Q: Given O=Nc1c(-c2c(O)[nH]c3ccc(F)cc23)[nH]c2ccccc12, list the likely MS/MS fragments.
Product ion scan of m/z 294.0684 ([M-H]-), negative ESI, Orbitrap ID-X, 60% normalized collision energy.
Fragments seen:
41.9981[44%]
141.0455[6%]
174.0227[7%]
175.0308[42%]
215.0609[9%]
235.0670[64%]
263.0616[41%]
264.0695[100%]
